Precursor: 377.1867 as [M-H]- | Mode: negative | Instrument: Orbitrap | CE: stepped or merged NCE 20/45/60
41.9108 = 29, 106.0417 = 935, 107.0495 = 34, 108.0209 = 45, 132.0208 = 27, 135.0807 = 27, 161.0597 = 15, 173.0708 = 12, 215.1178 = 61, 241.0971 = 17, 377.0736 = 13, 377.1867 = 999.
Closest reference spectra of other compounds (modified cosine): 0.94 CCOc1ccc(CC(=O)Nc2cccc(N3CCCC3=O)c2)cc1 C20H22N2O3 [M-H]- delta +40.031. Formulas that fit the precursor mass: C21H28F2N2S (-0.4 ppm), C23H26N2O3 (-1.0 ppm), C20H27FN2O4 (-4.0 ppm); 31 CHNOPSFCl formulas within 5 ppm. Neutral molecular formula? C23H26N2O3. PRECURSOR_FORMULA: C23H25N2O3-. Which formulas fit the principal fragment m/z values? 215.1178 C13H15N2O-; 107.0495 C7H7O-; 106.0417 C7H6O-. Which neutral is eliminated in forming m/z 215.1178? C10H10O2. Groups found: amide; benzene ring. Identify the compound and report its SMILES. CCOc1ccc(CC(=O)Nc2ccc3c(c2)CCCN3C(=O)C2CC2)cc1.
